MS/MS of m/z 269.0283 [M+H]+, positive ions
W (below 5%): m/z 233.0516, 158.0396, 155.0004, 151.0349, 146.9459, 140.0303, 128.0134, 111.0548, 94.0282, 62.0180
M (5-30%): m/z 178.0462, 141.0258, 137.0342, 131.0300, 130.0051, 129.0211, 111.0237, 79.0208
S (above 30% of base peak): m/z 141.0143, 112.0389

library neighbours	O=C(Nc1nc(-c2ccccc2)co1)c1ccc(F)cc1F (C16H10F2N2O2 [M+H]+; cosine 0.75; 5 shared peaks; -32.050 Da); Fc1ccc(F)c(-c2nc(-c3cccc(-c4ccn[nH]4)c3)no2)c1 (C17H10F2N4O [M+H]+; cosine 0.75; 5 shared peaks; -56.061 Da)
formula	C12H7ClF2N2O
fragments	155.0004 C6H4ClN2O+; 141.0143 C7H3F2O+; 129.0211 C5H6ClN2+
smiles	O=C(Nc1ccc(Cl)nc1)c1ccc(F)c(F)c1
instrument	Orbitrap ID-X
collision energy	NCE 60%
